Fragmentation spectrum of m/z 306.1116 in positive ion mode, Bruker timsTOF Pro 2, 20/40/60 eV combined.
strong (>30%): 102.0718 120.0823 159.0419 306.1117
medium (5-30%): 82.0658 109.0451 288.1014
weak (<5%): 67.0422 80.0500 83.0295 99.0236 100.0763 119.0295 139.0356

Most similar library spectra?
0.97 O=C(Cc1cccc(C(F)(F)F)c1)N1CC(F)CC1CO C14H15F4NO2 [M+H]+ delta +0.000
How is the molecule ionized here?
[M+H]+
Formula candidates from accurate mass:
C9H21FNO7P (+1.2 ppm), C14H15F4NO2 (+1.4 ppm), C12H20FN3OS2 (+3.7 ppm), C12H20NO6P (+4.9 ppm), C7H18F2N5O4P (-7.0 ppm); 47 CHNOPSFCl formulas within 10 ppm
MolecularFormula:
C14H15F4NO2
Label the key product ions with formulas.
288.1014 C14H14F4NO+, 159.0419 C8H6F3+, 139.0356 C8H5F2+, 120.0823 C5H11FNO+, 109.0451 C7H6F+, 102.0718 C5H9FN+, 82.0658 C5H8N+, 80.0500 C5H6N+
What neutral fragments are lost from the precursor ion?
H2O (water) to 288.1014
Compound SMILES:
O=C(Cc1ccc(C(F)(F)F)cc1)N1CC(F)CC1CO
